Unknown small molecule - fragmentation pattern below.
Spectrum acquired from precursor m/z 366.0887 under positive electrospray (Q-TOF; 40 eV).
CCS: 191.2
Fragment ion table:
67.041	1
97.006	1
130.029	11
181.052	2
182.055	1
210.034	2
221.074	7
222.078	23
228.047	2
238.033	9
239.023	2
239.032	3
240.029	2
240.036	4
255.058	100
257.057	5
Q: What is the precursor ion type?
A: [M+Na]+
Q: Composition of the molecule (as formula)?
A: C17H17N3O3S
Q: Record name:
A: 2-[1-oxo-4-(thiophen-2-yl)-1,2-dihydrophthalazin-2-yl]ethyl N,N-dimethylcarbamate
Q: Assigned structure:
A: CN(C)C(=O)OCCn1nc(-c2cccs2)c2ccccc2c1=O
